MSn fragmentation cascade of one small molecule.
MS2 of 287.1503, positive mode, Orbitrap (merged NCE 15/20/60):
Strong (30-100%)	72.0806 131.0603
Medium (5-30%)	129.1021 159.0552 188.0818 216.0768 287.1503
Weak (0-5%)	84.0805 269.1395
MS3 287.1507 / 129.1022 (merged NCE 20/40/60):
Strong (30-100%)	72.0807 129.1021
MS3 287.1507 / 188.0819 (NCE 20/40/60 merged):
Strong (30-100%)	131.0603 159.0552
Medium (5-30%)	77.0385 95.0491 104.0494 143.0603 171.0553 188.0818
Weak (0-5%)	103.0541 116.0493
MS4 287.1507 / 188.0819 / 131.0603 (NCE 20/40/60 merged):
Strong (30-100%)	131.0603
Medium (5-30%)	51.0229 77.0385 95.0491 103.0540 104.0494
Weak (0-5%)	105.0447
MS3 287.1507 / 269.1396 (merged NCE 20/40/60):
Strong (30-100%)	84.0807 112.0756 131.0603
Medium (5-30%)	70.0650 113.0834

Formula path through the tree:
C15H19N4O2+, minus C9H6N2O gives C6H13N2O+
C15H19N4O2+, minus C5H9NO gives C10H10N3O+, minus C2H3NO gives C8H7N2+
C15H19N4O2+, minus H2O gives C15H17N4O+
Q: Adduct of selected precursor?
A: [M+H]+
Q: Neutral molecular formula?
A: C15H18N4O2
Q: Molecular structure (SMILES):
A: O=C(Cc1ccc2[nH]ncc2c1)NCC(=O)N1CCCC1
